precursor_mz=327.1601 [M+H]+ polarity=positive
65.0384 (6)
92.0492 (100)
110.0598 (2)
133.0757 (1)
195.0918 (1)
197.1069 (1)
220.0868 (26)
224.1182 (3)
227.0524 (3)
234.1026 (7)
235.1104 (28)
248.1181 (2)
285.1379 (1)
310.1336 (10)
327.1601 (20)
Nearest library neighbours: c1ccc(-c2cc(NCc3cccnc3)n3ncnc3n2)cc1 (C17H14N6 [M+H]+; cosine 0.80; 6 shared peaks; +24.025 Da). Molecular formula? C21H18N4. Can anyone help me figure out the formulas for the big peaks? 310.1336 C21H16N3+, 235.1104 C15H13N3+, 234.1026 C15H12N3+, 220.0868 C14H10N3+, 92.0492 C6H6N+. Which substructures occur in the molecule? benzene ring; pyridine; pyrimidine. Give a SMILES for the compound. Cc1ccc2nc(NCc3cccnc3)nc(-c3ccccc3)c2c1. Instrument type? Orbitrap ID-X. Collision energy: NCE 45.
